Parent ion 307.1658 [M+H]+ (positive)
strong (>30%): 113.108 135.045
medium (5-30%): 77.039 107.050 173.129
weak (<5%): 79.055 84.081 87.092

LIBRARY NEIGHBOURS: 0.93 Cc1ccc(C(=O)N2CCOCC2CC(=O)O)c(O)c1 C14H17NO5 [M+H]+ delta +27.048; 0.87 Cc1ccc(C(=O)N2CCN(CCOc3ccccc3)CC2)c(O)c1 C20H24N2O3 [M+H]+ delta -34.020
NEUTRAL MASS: 306.1580
FORMULA: C16H22N2O4
SMILES: Cc1ccc(C(=O)N2CCN(C(C)CC(=O)O)CC2)c(O)c1
INSTRUMENT: Bruker timsTOF Pro 2
COLLISION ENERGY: 40 eV
CCS: 175.7
